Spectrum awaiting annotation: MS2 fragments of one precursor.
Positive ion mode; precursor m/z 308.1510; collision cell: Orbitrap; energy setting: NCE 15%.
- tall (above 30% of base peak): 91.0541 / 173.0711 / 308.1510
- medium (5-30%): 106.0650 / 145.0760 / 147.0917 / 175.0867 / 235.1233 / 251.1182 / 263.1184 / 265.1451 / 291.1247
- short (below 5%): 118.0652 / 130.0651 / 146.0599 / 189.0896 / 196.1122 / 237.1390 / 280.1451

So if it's [M+H]+, the molecule itself is 308.1510 - 1.0073 = 307.1437 Da.
A 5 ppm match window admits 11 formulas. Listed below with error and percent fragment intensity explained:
C17H17N5O +1.3 ppm, 100%
C14H18FN5O2 -2.4 ppm, 97%
C15H22N3O2P -4.0 ppm, 92%
C16H22ClN3O -4.6 ppm, 84%
Of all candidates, C17H17N5O explains the product ions best (+1.3 ppm, RDBE 12).
Key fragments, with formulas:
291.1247 C17H15N4O+, loss of ammonia (H3N)
265.1451 C16H17N4+, loss of isocyanic acid (CHNO)
118.0652 C8H8N+, loss of C9H10N4O
106.0650 C7H8N+, loss of C10H10N4O
91.0541 C7H7+, loss of C10H11N5O; benzyl/tropylium
The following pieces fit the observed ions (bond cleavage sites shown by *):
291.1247 *c1c(C(=O)NCc2ccccc2)nnn1Cc1ccccc1
106.0650 *NCc1ccccc1
On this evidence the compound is 5-Amino-N,1-dibenzyl-1H-1,2,3-triazole-4-carboxamide (C17H17N5O), SMILES Nc1c(C(=O)NCc2ccccc2)nnn1Cc1ccccc1.
